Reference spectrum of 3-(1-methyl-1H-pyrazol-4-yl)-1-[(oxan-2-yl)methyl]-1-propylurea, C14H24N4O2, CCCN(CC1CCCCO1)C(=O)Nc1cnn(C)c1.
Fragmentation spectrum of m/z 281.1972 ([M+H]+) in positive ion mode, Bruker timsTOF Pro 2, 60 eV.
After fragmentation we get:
high (over 30%): 72.081 [C4H10N+],77.039,79.054 [C6H7+],81.070 [C6H9+],96.056 [C4H6N3+],98.096 [C6H12N+]. mid (5 to 30%): 97.065 [C6H9O+],124.051 [C5H6N3O+].
CCS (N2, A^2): 170.1
